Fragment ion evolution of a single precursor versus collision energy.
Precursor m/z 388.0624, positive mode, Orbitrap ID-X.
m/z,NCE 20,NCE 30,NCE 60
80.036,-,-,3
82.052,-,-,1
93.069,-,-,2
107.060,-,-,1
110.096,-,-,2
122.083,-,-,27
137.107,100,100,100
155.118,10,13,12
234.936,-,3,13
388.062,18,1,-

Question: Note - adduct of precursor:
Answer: [M+H]+
Question: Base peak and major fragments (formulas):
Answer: 234.936 C5H4IN2O+, 137.107 C8H13N2+, 122.083 C7H10N2+
Question: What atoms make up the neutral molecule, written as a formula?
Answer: C13H18IN5O
Question: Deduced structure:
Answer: Cn1ncc(I)c1C(=O)NCc1cc(C(C)(C)C)n[nH]1
